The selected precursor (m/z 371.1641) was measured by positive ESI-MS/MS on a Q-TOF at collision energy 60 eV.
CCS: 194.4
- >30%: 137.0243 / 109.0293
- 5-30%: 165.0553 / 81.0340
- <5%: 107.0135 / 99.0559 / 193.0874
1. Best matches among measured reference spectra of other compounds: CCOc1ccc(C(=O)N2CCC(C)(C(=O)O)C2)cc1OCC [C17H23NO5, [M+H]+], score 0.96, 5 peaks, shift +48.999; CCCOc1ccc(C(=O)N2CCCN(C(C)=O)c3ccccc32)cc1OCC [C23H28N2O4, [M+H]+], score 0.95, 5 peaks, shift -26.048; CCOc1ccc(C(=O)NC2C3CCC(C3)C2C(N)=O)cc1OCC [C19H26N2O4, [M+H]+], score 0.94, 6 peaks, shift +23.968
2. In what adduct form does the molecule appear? [M+H]+
3. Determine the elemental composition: C17H26N2O5S
4. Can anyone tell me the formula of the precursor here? C17H27N2O5S+
5. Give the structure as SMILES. CCOc1ccc(OCC)c(C(=O)N2CCC(NS(C)(=O)=O)CC2)c1
